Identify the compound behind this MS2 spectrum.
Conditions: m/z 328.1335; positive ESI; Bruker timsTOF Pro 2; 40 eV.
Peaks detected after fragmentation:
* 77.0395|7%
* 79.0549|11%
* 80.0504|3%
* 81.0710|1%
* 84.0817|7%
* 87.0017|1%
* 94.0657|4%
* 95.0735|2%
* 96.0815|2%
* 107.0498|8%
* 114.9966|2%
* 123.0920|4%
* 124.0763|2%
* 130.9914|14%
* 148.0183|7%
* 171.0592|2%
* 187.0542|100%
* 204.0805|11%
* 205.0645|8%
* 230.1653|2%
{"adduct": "[M+H]+", "neutral_mass": "327.1253", "precursor_ion": "C14H22N3O4S+", "fragments": "204.0805 C7H14N3O2S+; 187.0542 C7H11N2O2S+; 130.9914 C3H3N2O2S+; 107.0498 C7H7O+; 94.0657 C6H8N+; 84.0817 C5H10N+; 79.0549 C6H7+; 77.0395 C6H5+", "formula": "C14H21N3O4S", "smiles": "CC(C)Cn1cnc(S(=O)(=O)N2C3CCC2C(C(=O)O)C3)c1", "name": "7-{[1-(2-methylpropyl)-1H-imidazol-4-yl]sulfonyl}-7-azabicyclo[2.2.1]heptane-2-carboxylic acid"}
